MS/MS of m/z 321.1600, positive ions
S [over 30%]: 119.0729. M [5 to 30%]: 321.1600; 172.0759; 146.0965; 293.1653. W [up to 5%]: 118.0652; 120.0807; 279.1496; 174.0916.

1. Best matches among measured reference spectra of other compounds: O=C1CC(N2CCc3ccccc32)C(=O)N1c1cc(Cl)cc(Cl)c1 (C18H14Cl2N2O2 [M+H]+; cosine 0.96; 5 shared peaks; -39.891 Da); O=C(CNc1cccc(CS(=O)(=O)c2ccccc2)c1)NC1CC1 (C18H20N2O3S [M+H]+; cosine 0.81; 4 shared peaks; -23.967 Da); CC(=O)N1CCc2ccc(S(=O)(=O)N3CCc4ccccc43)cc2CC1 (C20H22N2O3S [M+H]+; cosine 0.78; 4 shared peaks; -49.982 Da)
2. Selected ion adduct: [M+H]+
3. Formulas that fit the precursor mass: C20H20N2O2 (+0.8 ppm), C17H24ClF3 (+2.7 ppm), C8H23F2N6O3P (-3.1 ppm), C15H20F4N2O (+4.8 ppm); 20 CHNOPSFCl formulas within 5 ppm
4. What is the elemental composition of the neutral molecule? C20H20N2O2
5. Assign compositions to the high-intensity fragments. 293.1653 C19H21N2O+, 172.0759 C11H10NO+, 146.0965 C10H12N+, 119.0729 C8H9N+, 118.0652 C8H8N+
6. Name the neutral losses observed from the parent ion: CO (carbon monoxide) to 293.1653
7. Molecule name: 3-(2,3-dihydro-1H-indol-1-yl)-1-(2-ethylphenyl)pyrrolidine-2,5-dione
8. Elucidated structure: CCc1ccccc1N1C(=O)CC(N2CCc3ccccc32)C1=O
9. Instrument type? Orbitrap ID-X
10. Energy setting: 30% (normalized)
